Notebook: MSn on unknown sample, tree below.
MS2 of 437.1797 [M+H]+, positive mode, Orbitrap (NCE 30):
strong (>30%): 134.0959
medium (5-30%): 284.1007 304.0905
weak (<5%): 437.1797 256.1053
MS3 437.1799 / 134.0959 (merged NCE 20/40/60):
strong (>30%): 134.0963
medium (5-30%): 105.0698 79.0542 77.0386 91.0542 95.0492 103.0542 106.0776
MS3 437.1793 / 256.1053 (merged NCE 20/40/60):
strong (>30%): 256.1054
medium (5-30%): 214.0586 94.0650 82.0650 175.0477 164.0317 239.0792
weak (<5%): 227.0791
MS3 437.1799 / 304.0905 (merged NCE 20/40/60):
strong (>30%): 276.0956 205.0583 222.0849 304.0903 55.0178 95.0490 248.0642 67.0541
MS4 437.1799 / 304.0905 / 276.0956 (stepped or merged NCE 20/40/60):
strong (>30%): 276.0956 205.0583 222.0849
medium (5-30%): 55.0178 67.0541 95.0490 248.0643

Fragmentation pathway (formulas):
C21H24F3N4O3+, minus C12H12F3N3O3 gives C9H12N+
C21H24F3N4O3+, minus C9H11NO3 gives C12H13F3N3+
C21H24F3N4O3+, minus C9H11N gives C12H13F3N3O3+, minus CO gives C11H13F3N3O2+
formula	C21H23F3N4O3
smiles	Cc1ccc(N2CC(C(=O)N3CCC(c4nnc(C(F)(F)F)o4)CC3)CC2=O)cc1C
